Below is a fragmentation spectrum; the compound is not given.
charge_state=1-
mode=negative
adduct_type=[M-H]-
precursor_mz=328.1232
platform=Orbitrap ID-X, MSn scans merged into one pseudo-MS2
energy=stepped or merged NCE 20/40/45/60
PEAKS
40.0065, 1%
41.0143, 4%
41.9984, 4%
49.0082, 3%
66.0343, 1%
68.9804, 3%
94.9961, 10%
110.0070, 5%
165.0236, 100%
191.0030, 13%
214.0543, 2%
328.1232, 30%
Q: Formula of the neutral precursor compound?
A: C16H19N5OS
Q: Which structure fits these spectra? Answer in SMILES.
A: CC(C)CC(C(=O)Nc1n[nH]c(-c2cccs2)n1)n1cccc1
